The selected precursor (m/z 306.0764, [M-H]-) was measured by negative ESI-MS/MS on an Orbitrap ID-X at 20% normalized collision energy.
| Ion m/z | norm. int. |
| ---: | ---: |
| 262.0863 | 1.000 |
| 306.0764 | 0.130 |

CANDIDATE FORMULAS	C9H19ClFNO7 (+0.9 ppm), C13H13F4NO3 (+1.7 ppm), C10H14F5NO4 (-2.0 ppm), C18H13NO4 (-2.5 ppm); 27 CHNOPSFCl formulas within 5 ppm
FORMULA	C18H13NO4
PRECURSOR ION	C18H12NO4-
SMILES	c1cccc2nc(-c3ccc4c(c3)OCCO4)cc(C(=O)O)c12
